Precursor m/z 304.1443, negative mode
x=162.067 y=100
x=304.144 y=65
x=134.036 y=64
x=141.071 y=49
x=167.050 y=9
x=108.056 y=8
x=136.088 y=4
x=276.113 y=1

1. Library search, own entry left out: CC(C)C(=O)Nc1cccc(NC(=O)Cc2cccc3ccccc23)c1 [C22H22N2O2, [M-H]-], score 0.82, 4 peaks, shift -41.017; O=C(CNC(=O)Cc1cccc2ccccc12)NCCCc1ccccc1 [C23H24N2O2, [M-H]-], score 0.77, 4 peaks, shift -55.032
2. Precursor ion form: [M-H]-
3. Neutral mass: 305.1528
4. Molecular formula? C19H19N3O
5. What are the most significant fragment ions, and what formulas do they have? 167.050 C12H7O-, 162.067 C8H8N3O-, 141.071 C11H9-, 134.036 C6H4N3O-, 108.056 C5H6N3-
6. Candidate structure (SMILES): O=C(Cc1ccc2ccccc2c1)Nc1cc(C2CCC2)[nH]n1
7. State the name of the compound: CDK5 inhibitor 20-223
8. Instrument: Orbitrap ID-X
9. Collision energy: merged NCE 20/30/60
